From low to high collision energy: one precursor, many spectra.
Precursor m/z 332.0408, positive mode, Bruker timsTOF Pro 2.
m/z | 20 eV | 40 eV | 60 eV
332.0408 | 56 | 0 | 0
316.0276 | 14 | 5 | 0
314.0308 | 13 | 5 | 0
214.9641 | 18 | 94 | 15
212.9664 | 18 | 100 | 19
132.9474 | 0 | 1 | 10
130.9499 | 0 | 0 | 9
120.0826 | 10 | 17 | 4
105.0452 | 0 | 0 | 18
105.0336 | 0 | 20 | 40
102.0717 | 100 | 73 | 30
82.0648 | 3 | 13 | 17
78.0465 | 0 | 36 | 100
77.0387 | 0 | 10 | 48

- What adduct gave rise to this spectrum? [M+H]+
- Fragmentation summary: 314.0308 C12H14BrFN3O+; 212.9664 C7H6BrN2O+; 120.0826 C5H11FNO+; 105.0452 C6H5N2+; 102.0717 C5H9FN+; 82.0648 C5H8N+
- Chemical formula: C12H15BrFN3O2
- Which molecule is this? [(2S,4S)-1-(4-bromo-3-cyclopropyl-1H-pyrazole-5-carbonyl)-4-fluoropyrrolidin-2-yl]methanol
- Structural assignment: O=C(c1[nH]nc(C2CC2)c1Br)N1CC(F)CC1CO
